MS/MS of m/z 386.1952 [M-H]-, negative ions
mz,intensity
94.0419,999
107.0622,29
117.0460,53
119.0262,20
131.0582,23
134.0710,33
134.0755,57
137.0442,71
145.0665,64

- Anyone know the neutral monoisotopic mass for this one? 387.2019
- Candidate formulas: C18H25N7O3 (+1.5 ppm), C17H35ClFNO3S (+3.8 ppm), C26H26FNO (+6.8 ppm), C16H24F3N7O (+7.8 ppm); 62 CHNOPSFCl formulas within 10 ppm
- Best-fit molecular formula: C18H25N7O3
- Which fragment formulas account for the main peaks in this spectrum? 134.0710 C7H8N3-, 117.0460 C7H5N2-, 94.0419 C4H4N3-
- Structure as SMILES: COCCN1C(=O)CC(CNc2cncc(C(N)=O)n2)C1c1cnn(C)c1C
- Which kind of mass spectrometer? Bruker timsTOF Pro 2
- Collision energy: 60 eV
- CCS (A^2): 194.1
